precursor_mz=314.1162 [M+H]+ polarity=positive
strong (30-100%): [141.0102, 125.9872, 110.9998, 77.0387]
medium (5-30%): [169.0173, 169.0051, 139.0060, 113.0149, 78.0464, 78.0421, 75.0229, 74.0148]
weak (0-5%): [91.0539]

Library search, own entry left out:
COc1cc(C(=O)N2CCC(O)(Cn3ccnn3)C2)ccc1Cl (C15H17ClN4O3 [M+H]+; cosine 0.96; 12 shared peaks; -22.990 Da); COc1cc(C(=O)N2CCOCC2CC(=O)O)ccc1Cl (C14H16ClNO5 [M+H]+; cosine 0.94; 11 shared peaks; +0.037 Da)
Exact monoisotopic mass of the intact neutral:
313.1081
Which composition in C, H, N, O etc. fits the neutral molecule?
C15H20ClNO4
For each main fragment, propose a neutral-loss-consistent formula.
141.0102 C7H6ClO+; 125.9872 C6H3ClO+; 110.9998 C6H4Cl+
Substructure-indicative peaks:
77.0387 = phenyl
SMILES:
COc1cc(C(=O)NCC2(CO)CCOCC2)ccc1Cl
MS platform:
Bruker timsTOF Pro 2
CE:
60 eV
Collision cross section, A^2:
234.5
